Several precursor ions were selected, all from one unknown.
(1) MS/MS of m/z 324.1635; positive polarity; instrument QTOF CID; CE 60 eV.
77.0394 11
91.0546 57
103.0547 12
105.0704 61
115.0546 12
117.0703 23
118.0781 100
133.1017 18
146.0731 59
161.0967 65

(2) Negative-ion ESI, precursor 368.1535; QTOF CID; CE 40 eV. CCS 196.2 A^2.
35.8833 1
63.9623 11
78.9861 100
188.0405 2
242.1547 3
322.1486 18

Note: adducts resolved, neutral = 323.1562 from 324.1635 as [M+H]+, 323.1553 from 368.1535 as [M+HCOO]-.
Based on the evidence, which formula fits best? C17H25NO3S. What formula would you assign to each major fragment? from the [M+HCOO]- precursor, 322.1486 C17H24NO3S-; 78.9861 CH3O2S-; 63.9623 O2S-. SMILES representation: CC(C)(C)c1ccc(C(=O)NCC2(CS(C)(=O)=O)CC2)cc1.
